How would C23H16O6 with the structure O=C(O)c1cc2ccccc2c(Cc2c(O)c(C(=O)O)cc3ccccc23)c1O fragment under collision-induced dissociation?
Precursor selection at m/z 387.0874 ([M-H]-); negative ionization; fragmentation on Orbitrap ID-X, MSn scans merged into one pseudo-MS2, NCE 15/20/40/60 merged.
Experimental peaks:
115.055 | 33% / 143.050 | 100% / 187.040 | 37%
